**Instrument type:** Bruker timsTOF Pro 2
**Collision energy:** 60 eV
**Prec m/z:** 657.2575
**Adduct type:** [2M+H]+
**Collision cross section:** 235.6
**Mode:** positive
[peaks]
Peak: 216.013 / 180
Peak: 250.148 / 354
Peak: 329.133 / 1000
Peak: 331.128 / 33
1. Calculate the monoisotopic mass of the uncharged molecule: 328.1257
2. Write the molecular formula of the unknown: C15H21FN2O3S
3. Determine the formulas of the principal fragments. 329.133 C15H22FN2O3S+, 216.013 C8H7FNO3S+
4. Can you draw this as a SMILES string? CC1CCCN(C(=O)c2ccc(F)c(NS(C)(=O)=O)c2)CC1
5. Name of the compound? N-[2-fluoro-5-(4-methylazepane-1-carbonyl)phenyl]methanesulfonamide
